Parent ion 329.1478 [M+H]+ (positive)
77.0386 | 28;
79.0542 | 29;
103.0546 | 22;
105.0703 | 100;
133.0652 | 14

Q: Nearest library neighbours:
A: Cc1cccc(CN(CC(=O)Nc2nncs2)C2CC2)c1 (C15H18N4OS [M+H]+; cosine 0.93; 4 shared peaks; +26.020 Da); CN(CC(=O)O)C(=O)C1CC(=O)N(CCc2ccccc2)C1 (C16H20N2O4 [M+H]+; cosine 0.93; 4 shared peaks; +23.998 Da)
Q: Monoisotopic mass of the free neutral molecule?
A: 328.1399
Q: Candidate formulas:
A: C12H29N2O2PS2 (-0.9 ppm), C11H25N2O7P (+1.8 ppm), C16H19F3N2O2 (+2.0 ppm), C15H21FN2O5 (-8.9 ppm); 49 CHNOPSFCl formulas within 10 ppm
Q: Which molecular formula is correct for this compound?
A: C16H19F3N2O2
Q: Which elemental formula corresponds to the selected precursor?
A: C16H20F3N2O2+
Q: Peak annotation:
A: 105.0703 C8H9+, 103.0546 C8H7+, 77.0386 C6H5+
Q: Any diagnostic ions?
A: 77.0386 = phenyl
Q: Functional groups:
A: amide, lactam, benzene ring, trifluoromethyl
Q: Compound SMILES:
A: Cc1cccc(C)c1C(=O)N(C)C1CCN(CC(F)(F)F)C1=O
Q: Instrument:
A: Bruker timsTOF Pro 2
Q: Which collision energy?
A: 60 eV
Q: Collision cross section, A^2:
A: 168.8
